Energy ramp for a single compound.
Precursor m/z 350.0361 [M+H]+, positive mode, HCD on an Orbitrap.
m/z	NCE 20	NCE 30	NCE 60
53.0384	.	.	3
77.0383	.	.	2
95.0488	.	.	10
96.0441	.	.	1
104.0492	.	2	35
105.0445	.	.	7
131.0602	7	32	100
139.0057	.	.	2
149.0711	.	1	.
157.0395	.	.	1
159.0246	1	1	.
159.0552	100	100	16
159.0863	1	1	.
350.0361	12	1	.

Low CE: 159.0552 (C9H7N2O+) most intense. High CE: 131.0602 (C8H7N2+) most intense.
1. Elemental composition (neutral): C15H12ClN3O3S
2. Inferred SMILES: O=S(=O)(NCc1nccnc1-c1ccco1)c1ccccc1Cl
